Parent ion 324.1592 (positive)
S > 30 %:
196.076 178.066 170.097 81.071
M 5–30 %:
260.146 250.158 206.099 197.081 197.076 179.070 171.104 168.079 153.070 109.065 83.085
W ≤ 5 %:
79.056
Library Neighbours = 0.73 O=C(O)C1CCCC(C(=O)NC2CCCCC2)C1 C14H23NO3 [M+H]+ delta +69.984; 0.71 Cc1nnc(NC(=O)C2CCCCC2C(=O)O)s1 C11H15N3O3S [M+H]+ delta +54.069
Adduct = [M+H]+
Neutral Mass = 323.1521
Formula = C20H21NO3
Precursor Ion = C20H22NO3+
Smiles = O=C(O)C1CCCCC1C(=O)Nc1ccccc1-c1ccccc1
Instrument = Bruker timsTOF Pro 2
Collision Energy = 40 eV
Ccs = 174.1
